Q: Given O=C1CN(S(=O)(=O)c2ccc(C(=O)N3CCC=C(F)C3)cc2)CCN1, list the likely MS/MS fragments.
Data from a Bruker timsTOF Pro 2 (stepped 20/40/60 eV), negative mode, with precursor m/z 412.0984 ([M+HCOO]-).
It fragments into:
204.084 379
220.078 337
240.050 45
268.045 738
338.099 52
346.087 64
366.093 999
CCS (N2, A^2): 182.9
